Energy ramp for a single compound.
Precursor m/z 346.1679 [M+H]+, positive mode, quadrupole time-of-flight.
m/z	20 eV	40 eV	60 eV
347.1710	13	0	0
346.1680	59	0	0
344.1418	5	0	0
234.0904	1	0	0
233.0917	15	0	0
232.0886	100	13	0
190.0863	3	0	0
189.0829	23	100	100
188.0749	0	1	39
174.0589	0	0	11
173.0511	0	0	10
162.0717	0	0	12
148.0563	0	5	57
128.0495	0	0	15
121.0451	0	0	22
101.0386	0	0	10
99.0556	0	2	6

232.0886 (C12H11FN3O+) is most intense at low collision energy but is overtaken by 189.0829 (C11H10FN2+) at high collision energy.
{"fragments": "232.0886 C12H11FN3O+, 189.0829 C11H10FN2+, 188.0749 C11H9FN2+, 174.0589 C10H7FN2+", "formula": "C17H20FN5O2", "smiles": "Cn1ccnc1C(NC(=O)N1CCNC(=O)CC1)c1cccc(F)c1", "name": "N-[(3-fluorophenyl)(1-methyl-1H-imidazol-2-yl)methyl]-5-oxo-1,4-diazepane-1-carboxamide"}
